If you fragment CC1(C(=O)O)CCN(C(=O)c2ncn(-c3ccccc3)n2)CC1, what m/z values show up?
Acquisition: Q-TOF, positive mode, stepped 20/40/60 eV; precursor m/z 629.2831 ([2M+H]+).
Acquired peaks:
172.051 = 5; 189.078 = 8;
201.078 = 13; 269.141 = 12;
315.146 = 100
Collision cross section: 247.0
